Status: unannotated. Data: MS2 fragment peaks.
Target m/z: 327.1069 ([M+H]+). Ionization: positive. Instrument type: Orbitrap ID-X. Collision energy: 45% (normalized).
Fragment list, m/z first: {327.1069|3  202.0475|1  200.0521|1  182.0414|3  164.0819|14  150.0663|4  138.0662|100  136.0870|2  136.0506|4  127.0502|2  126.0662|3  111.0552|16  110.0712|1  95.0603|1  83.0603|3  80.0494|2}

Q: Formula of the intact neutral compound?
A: C14H13F3N4O2
Q: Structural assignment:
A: Cn1ccnc(N2CC(Oc3ccnc(C(F)(F)F)c3)C2)c1=O
